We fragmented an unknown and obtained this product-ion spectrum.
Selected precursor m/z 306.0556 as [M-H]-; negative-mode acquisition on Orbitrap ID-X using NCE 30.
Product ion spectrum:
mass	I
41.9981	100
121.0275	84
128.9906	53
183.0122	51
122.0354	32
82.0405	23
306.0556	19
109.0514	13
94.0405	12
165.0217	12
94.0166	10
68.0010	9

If [M-H]- is correct, the neutral compound is 306.0556 + 1.0073 = 307.0629 Da.
Taking C13H11ClFN5O from the 34 candidates at 5 ppm (-2.4 ppm error, RDBE 10).
Proposed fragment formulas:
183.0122 C8H5ClFN2-, loss of C5H5N3O
128.9906 C6H3ClF-, loss of C7H7N5O
94.0405 C4H4N3-, loss of C9H6ClFN2O
82.0405 C3H4N3-, loss of C10H6ClFN2O
68.0010 C2N2O-, loss of C11H10ClFN3
Interpreted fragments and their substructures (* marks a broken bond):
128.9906 *c1c(F)cccc1Cl
94.0405 *CCc1ncn[nH]1
82.0405 *Cc1ncn[nH]1
68.0010 *c1noc(*)n1
The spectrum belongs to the C13H11ClFN5O compound Fc1cccc(Cl)c1Cc1noc(CCc2ncn[nH]2)n1.
